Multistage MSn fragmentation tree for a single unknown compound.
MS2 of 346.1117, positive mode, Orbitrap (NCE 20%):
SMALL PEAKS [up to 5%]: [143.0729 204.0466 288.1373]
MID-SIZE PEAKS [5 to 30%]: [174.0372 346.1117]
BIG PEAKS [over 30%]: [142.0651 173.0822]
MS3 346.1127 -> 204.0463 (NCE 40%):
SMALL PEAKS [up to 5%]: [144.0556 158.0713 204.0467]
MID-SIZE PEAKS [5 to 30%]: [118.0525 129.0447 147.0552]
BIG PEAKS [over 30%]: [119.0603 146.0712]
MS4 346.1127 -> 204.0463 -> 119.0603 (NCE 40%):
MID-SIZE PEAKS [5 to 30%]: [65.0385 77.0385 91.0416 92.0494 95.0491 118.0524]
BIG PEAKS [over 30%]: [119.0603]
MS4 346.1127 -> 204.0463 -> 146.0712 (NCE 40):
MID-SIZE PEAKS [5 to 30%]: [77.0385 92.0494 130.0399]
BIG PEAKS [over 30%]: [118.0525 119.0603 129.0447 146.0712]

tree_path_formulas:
C19H16N5S+ -(C10H8N)-> C9H8N4S+
ADDUCT: [M+H]+
FORMULA: C19H15N5S
SMILES: Cn1c2ccccc2n2c(SCc3cnc4ccccc4c3)nnc12
